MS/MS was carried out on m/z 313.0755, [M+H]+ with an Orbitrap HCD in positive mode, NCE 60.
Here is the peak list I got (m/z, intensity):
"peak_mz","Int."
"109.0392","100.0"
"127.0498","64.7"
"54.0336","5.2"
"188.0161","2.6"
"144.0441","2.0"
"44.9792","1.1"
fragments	109.0392 C5H5N2O+
formula	C15H12N4O2S
rdbe	12
smiles	Cn1ccc(C(=O)Nc2nc3c(s2)COc2ccccc2-3)n1
